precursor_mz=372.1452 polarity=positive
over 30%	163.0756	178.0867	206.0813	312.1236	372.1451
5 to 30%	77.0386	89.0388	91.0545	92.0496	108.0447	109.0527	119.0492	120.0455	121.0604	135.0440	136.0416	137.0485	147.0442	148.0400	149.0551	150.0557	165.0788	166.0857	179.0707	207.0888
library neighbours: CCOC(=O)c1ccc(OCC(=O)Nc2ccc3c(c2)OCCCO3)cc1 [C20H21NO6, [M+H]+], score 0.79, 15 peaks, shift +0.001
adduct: [M+H]+
neutral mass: 371.1369
candidate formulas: C20H21NO6 (+2.8 ppm), C12H25N3O8S (+4.5 ppm), C10H20ClF2N9O2 (-4.7 ppm); 80 CHNOPSFCl formulas within 10 ppm
formula: C20H21NO6
fragments: 312.1236 C18H18NO4+; 206.0813 C11H12NO3+; 178.0867 C10H12NO2+; 163.0756 C10H11O2+; 119.0492 C8H7O+
diagnostic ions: 91.0545 = benzyl/tropylium
groups: ester; amide; methoxy; benzene ring
name: methyl 2-(4-{[(3,4-dihydro-2H-1,5-benzodioxepin-7-yl)carbamoyl]methoxy}phenyl)acetate
smiles: COC(=O)Cc1ccc(OCC(=O)Nc2ccc3c(c2)OCCCO3)cc1
instrument: Bruker timsTOF Pro 2
collision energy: 20/40/60 eV combined
ccs: 198.3
